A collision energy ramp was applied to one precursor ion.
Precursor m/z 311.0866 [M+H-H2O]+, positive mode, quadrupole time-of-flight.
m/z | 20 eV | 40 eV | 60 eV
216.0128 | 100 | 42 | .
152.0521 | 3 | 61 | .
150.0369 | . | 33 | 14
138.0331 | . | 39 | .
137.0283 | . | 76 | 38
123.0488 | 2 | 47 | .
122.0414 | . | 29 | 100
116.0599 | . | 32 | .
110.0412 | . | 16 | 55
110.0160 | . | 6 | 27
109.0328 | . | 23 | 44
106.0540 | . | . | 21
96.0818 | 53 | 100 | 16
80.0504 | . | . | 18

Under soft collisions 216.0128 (C8H7FNO3S+) leads; under hard collisions 122.0414 (C7H5FN+) leads.
Molecular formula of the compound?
C14H17FN2O4S
Resolved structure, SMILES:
CS(=O)(=O)Nc1ccc(F)cc1C(=O)N1CC(O)C2(CC2)C1
Library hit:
N-(4-fluoro-2-{7-hydroxy-5-azaspiro[2.4]heptane-5-carbonyl}phenyl)methanesulfonamide
